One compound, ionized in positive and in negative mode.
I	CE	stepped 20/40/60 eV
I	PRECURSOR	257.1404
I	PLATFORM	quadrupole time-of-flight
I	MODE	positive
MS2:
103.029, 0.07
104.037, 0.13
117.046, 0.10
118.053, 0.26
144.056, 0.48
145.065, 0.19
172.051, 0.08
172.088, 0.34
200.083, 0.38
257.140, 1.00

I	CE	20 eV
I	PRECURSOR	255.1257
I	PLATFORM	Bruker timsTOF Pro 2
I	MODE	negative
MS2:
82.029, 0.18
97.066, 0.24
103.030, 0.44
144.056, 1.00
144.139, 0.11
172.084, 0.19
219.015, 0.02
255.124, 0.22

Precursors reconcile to 256.1331 from 257.1404 as [M+H]+, 256.1330 from 255.1257 as [M-H]-.
Suggest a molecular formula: C14H16N4O
What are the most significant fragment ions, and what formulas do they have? from the [M+H]+ precursor, 200.083 C11H10N3O+; 172.088 C10H10N3+; 144.056 C8H6N3+; 118.053 C7H6N2+; 104.037 C6H4N2+
Connectivity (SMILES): N#Cc1ccc(N2CCCC2C(=O)NC2CC2)cn1
Exam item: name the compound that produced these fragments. 1-(6-cyanopyridin-3-yl)-N-cyclopropylpyrrolidine-2-carboxamide
